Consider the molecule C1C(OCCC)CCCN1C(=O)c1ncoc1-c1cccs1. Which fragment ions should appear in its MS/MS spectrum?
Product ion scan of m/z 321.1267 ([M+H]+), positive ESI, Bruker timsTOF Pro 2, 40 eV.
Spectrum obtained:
**tall** 122.007 [C6H4NS+]	150.002 [C7H4NOS+]	177.997 [C8H4NO2S+]
**short** 94.996	110.991
